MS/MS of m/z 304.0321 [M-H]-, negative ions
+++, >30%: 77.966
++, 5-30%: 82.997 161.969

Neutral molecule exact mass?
305.0392
Possible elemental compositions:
C11H15NO5S2 (+0.7 ppm), C13H14Cl2FNO2 (+2.7 ppm), C8H16FNO6S2 (-3.1 ppm); 63 CHNOPSFCl formulas within 10 ppm
Which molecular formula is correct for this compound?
C11H15NO5S2
PRECURSOR_FORMULA:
C11H14NO5S2-
Which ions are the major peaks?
161.969 C4H4NO2S2-, 82.997 C4H3S-, 77.966 NO2S-
Please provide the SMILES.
O=C(O)C1(CNS(=O)(=O)c2cccs2)CCOCC1
Instrument:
Bruker timsTOF Pro 2
Collision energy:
60 eV
CCS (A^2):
163.0
